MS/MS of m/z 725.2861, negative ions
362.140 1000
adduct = [2M-H]-
formula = C22H21NO4
rdbe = 13
instrument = Bruker timsTOF Pro 2
collision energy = 20 eV
ccs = 266.2
